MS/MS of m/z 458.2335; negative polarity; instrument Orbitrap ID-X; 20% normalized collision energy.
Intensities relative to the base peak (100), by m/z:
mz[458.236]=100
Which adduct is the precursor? [M-H]-
So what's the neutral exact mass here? 459.2410
Formula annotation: C29H33NO4
Can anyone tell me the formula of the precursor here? C29H32NO4-
